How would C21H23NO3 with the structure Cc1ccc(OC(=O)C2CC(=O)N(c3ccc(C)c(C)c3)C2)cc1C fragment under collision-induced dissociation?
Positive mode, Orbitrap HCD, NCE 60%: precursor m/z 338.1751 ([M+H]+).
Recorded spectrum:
(105.0695, 5%),(123.0800, 6%),(132.0804, 4%),(134.0960, 100%),(145.0882, 4%),(146.0597, 9%),(160.1118, 5%),(188.1068, 8%)
